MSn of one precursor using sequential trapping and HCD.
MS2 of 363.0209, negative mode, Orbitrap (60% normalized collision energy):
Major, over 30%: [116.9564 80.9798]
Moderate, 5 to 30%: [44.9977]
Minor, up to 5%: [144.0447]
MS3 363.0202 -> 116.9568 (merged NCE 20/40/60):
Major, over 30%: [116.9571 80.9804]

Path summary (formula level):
C16H12ClN2O4S- -(C12H10N2O4)-> C4H2ClS-
adduct	[M+HCOO]-
formula	C15H11ClN2O2S
smiles	O=C(NCc1cncc(-c2ccoc2)c1)c1ccc(Cl)s1
